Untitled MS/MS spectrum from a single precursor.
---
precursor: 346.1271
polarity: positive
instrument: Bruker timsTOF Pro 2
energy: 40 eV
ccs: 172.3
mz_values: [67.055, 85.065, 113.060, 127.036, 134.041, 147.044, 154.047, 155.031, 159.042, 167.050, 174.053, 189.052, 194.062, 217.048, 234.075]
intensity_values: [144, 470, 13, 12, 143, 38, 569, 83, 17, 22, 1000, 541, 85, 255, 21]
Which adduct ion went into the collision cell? [M+H]+. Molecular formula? C16H18F3NO4. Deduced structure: C1COCCC1C(=O)NC(C(=O)OC)c1ccccc1C(F)(F)F.
